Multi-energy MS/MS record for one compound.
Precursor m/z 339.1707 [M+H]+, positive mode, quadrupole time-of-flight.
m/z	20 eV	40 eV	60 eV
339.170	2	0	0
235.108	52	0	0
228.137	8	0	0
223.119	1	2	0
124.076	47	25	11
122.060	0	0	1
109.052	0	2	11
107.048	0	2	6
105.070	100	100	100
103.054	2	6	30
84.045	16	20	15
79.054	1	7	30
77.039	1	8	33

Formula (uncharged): C20H22N2O3
Chemical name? N-[2-methyl-4-(1-phenylethoxy)phenyl]-5-oxopyrrolidine-2-carboxamide
What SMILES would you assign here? Cc1cc(OC(C)c2ccccc2)ccc1NC(=O)C1CCC(=O)N1
